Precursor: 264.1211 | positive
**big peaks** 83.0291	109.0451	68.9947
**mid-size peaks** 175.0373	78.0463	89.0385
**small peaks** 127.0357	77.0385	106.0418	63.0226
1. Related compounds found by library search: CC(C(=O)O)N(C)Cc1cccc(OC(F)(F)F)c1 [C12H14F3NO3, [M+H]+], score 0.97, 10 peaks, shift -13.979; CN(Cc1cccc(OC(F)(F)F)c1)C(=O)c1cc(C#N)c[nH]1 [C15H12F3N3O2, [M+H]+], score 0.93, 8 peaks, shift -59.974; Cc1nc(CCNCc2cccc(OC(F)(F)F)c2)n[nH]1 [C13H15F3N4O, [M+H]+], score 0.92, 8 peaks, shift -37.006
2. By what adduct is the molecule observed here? [M+H]+
3. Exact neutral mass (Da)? 263.1133
4. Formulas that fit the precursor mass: C5H16F3N7S (-0.7 ppm), C12H16F3NO2 (+1.9 ppm), C15H18FNS (-2.2 ppm), C14H17NO4 (-7.4 ppm); 16 CHNOPSFCl formulas within 10 ppm
5. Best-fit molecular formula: C12H16F3NO2
6. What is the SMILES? CCC(CO)NCc1cccc(OC(F)(F)F)c1
7. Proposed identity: (2S)-2-({[3-(trifluoromethoxy)phenyl]methyl}amino)butan-1-ol
8. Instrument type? Bruker timsTOF Pro 2
9. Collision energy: 60 eV
10. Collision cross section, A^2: 157.6
